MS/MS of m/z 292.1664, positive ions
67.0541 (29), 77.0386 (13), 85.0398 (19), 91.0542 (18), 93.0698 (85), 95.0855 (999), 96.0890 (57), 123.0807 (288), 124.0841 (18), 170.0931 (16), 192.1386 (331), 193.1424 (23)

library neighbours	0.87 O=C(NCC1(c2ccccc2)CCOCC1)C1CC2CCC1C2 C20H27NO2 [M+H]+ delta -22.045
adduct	[M+H]+
formula	C15H21N3O3
precursor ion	C15H22N3O3+
groups	amide; pyrazole
smiles	CC(C(=O)NC1COCC1Oc1cn[nH]c1)=C1CCCC1
instrument	Bruker timsTOF Pro 2
collision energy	40 eV
ccs	167.5
